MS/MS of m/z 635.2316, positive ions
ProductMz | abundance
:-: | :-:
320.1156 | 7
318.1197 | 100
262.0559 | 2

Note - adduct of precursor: [2M+H]+
Monoisotopic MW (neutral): 317.1119
Assigned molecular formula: C14H23NO3S2
Which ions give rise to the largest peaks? 318.1197 C14H24NO3S2+
Please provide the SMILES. CCC(C)N(C(=O)c1cc(S(C)(=O)=O)cs1)C(C)CC
Compound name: N,N-bis(butan-2-yl)-4-methanesulfonylthiophene-2-carboxamide
Instrument: Bruker timsTOF Pro 2
Which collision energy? 20 eV
Collision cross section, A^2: 236.6
